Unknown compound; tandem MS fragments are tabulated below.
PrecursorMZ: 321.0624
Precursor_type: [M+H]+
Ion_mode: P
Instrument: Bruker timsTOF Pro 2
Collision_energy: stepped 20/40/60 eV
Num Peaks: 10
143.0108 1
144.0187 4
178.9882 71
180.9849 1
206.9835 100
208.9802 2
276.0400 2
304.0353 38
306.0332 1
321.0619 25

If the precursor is [M+H]+, then M = 321.0624 - 1.0073 = 320.0551 Da.
Got 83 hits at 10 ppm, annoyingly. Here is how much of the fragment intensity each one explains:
C12H15F2N2O2PS -2.7 ppm, 100%
C13H12ClF3N2O2 +3.7 ppm, 99%
C12H12F3N2O3P +4.2 ppm, 100%
Fragment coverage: C13H12ClF3N2O2 equals C12H12F3N2O3P. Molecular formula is C13H12ClF3N2O2 (+3.7 ppm, RDBE 7).
Major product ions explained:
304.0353 C13H10ClF3NO2+, loss of ammonia (H3N)
206.9835 C8H3ClF3O+, loss of C5H10N2O
178.9882 C7H3ClF3+, loss of C6H10N2O2
144.0187 C7H3F3+, loss of C6H10ClN2O2
Fragment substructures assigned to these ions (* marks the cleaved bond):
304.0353 *C(=O)C1CCN(C(=O)c2cc(Cl)cc(C(F)(F)F)c2)C1
206.9835 *C(=O)c1cc(Cl)cc(C(F)(F)F)c1
178.9882 *c1cc(Cl)cc(C(F)(F)F)c1
144.0187 *c1cc(*)cc(C(F)(F)F)c1
Verdict: NC(=O)C1CCN(C(=O)c2cc(Cl)cc(C(F)(F)F)c2)C1 (formula C13H12ClF3N2O2).
